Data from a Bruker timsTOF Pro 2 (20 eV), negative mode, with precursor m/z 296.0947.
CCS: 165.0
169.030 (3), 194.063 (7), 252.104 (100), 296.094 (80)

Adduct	[M-H]-
Formula	C14H16FNO5
Fragments	252.104 C13H15FNO3-; 194.063 C10H9FNO2-
Groups	carboxylic acid; amide; methoxy; benzene ring; morpholine; aryl fluoride
Smiles	COc1cc(C(=O)N2CCOCC2CC(=O)O)ccc1F
Name	2-[4-(4-fluoro-3-methoxybenzoyl)morpholin-3-yl]acetic acid
